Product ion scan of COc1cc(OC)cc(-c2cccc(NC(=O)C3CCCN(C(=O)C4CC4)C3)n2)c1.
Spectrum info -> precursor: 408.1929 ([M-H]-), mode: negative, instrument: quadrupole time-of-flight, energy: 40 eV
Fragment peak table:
High [> 30 %]	229.0986, 241.0623
Mid [5–30 %]	110.0619, 214.0754, 340.1669, 408.1932
Low [≤ 5 %]	226.0381, 323.1412
Ion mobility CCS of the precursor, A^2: 208.3
